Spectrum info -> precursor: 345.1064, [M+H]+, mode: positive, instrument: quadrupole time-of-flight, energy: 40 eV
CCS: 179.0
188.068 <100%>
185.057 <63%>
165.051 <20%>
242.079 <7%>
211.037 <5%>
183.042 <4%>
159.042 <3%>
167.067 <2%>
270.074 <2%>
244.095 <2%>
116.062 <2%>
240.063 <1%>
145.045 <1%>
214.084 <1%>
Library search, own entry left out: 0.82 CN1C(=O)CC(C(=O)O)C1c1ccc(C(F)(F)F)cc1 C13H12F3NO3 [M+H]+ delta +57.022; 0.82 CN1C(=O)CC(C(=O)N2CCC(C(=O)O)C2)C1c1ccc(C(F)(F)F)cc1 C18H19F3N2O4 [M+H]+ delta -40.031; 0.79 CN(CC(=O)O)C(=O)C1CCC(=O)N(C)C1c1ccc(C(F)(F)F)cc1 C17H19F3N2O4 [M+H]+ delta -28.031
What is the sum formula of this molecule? C15H15F3N2O4
Which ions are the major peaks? 188.068 C9H9F3N+; 185.057 C10H8F3+; 165.051 C10H7F2+
Structural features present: carboxylic acid; amide; lactam; benzene ring; trifluoromethyl
Deduced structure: O=C(NCC(=O)O)C1CC(=O)N(C)C1c1ccc(C(F)(F)F)cc1
